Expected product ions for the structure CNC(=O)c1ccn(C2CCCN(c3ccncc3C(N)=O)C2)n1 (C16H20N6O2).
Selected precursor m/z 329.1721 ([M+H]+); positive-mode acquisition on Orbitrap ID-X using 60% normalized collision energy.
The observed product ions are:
120.056 10 C6H6N3+
123.055 13 C6H7N2O+
147.055 12 C8H7N2O+
159.055 15 C9H7N2O+
169.076 19 C11H9N2+
176.082 100 C9H10N3O+
187.087 26 C11H11N2O+
204.113 30 C11H14N3O+
